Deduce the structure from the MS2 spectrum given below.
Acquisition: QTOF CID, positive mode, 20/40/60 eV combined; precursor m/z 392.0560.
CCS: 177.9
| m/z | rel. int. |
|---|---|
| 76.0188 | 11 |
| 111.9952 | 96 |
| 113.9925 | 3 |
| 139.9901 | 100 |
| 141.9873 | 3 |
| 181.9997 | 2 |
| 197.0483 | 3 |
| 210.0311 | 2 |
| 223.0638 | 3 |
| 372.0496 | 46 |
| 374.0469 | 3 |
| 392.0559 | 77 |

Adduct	[M+H]+
Formula	C14H13ClF3N5OS
Smiles	O=C(c1cncc(Cl)c1)N1CCCN(c2nnc(C(F)(F)F)s2)CC1
